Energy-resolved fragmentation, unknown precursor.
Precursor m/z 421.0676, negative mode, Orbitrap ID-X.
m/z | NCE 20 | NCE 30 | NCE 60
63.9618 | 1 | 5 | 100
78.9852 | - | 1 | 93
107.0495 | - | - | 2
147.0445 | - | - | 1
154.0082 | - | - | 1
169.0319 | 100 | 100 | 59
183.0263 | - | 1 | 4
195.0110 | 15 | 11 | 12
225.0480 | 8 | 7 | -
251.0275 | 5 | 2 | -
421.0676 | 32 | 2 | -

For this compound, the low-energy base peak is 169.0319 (C8H9O2S-) and the high-energy base peak is 63.9618 (O2S-).
Adduct: [M-H]-
Fragments: 195.0110 C9H7O3S-, 169.0319 C8H9O2S-, 63.9618 O2S-
Formula: C22H18N2O3S2
Smiles: c1cc2ccccc2cc1-c1csc(NC(=O)CS(=O)(=O)c2ccc(C)cc2)n1
